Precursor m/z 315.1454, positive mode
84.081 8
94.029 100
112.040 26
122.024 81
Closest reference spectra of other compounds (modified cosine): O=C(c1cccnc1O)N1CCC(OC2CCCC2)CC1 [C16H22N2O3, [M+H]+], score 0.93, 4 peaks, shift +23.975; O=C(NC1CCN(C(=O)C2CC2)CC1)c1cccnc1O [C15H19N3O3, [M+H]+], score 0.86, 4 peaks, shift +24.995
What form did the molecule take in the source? [M+H]+
What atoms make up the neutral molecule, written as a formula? C16H18N4O3
Precursor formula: C16H19N4O3+
Which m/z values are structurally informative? 84.081 = tetrahydropyridinium (piperidine type)
Give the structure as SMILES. O=C(c1cncc(O)c1)N1CCCCC1c1noc(C2CC2)n1
MS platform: Orbitrap ID-X
CE: 60% (normalized)
